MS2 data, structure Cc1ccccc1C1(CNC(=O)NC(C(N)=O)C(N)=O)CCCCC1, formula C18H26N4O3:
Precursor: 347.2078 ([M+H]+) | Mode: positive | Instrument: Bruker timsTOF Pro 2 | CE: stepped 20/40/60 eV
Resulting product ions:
73.0407 | 62 C2H5N2O+; 91.0546 | 4 C7H7+; 105.0706 | 42 C8H9+; 116.0465 | 5 C3H6N3O2+; 118.0616 | 100 C3H8N3O2+
119.0551 | 8; 144.0412 | 13 C4H6N3O3+; 330.1818 | 46 C18H24N3O3+
Collision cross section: 178.0
